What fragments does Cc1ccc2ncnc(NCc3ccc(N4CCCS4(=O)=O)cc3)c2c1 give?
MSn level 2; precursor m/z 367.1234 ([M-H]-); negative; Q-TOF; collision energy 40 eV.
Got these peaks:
30-100%: 275.1306 [C17H15N4-]
5-30%: 143.0615 [C9H7N2-],156.0572 [C9H6N3-],301.1436 [C19H17N4-],303.1623 [C19H19N4-]
0-5%: 248.1191 [C16H14N3-]
Collision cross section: 198.8
